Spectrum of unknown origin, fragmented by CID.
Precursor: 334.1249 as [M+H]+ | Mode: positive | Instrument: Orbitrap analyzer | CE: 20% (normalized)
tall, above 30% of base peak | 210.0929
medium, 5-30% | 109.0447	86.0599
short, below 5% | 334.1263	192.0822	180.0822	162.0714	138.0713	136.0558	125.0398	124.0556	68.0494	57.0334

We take [M+H]+, so the intact neutral weighs 334.1249 - 1.0073 = 333.1176 Da.
For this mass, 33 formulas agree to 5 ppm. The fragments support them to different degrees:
C18H17F2NO3 -0.1 ppm, 100%
C21H16FNO2 +3.4 ppm, 100%
C15H18F3NO4 -3.5 ppm, 100%
C11H14F3N7O2 +4.6 ppm, 100%
The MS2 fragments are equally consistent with C18H17F2NO3 and with C21H16FNO2; C18H17F2NO3 is the formula (-0.1 ppm, RDBE 10).
Candidate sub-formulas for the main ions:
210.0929 C11H13FNO2+, loss of C7H5FO
180.0822 C10H11FNO+, loss of C8H7FO2
138.0713 C8H9FN+, loss of C10H9FO3
124.0556 C7H7FN+, loss of C11H11FO3
109.0447 C7H6F+, loss of C11H12FNO3; fluorobenzyl
86.0599 C4H8NO+, loss of C14H10F2O2
68.0494 C4H6N+, loss of C14H12F2O3
Formula C18H17F2NO3 - structure OCC12COC(c3ccc(F)cc3)N1C(c1ccc(F)cc1)OC2.
